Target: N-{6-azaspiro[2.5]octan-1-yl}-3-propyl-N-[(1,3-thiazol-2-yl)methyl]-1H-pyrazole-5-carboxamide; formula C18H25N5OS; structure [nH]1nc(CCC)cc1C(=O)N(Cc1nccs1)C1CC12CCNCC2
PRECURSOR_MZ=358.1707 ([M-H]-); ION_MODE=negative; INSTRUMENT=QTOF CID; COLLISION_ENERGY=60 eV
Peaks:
high, 30-100%: 109.0778. mid, 5-30%: 65.0144	83.9915	134.0724	147.0779	147.0811	176.0836. low, 0-5%: 200.0821.
Ion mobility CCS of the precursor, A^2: 189.8
